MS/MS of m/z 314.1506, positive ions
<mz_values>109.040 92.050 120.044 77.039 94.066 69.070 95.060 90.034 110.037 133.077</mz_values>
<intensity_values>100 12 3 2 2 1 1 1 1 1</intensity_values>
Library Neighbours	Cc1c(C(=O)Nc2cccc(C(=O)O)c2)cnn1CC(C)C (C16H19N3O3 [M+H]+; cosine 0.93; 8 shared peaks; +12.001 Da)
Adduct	[M+H]+
Formula	C17H19N3O3
Precursor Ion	C17H20N3O3+
Fragments	109.040 C5H5N2O+, 92.050 C6H6N+
Smiles	Cc1cc(C(=O)Nc2cccc(C(=O)O)c2)nn1C(C)C1CC1
Instrument	Bruker timsTOF Pro 2
Collision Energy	60 eV
Ccs	181.4
